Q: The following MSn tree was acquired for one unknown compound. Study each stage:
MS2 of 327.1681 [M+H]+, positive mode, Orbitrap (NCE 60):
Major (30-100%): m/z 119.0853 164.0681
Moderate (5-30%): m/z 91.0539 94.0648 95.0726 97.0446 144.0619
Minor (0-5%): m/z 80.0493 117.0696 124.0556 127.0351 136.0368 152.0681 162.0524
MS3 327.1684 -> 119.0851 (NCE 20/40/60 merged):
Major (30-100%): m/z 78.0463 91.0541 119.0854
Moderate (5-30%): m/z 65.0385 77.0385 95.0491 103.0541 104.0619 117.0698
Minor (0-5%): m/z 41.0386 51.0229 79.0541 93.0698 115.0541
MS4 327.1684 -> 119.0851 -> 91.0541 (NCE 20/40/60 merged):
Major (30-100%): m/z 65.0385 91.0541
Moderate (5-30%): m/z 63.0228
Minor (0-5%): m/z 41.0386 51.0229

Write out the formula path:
C17H22F3N2O+ -(C8H11F3N2O)-> C9H11+ -(C2H4)-> C7H7+
Formula	C17H21F3N2O
Smiles	C12(C(F)(F)F)CNCC1(CNC(=O)Cc1cccc(CC)c1)C2
